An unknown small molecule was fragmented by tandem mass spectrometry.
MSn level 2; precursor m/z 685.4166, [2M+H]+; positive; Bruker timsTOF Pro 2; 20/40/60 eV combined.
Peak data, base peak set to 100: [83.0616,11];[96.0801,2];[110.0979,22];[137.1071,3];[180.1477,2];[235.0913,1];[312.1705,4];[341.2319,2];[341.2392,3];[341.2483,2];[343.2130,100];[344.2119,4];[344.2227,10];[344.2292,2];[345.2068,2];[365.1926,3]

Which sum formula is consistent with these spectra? C19H26N4O2. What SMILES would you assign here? CN1CCCC(CNC(=O)COc2ccccc2)C1c1cncn1C.
